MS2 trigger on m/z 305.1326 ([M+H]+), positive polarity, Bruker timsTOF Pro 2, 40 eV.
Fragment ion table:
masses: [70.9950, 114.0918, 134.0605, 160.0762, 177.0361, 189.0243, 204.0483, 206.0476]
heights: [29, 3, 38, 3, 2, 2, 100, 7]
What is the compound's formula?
C16H20N2O2S
Output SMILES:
c1sc(-c2cccc(OC)c2)nc1CN1CCCC(O)C1
Can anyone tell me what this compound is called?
1-{[2-(3-methoxyphenyl)-1,3-thiazol-4-yl]methyl}piperidin-3-ol
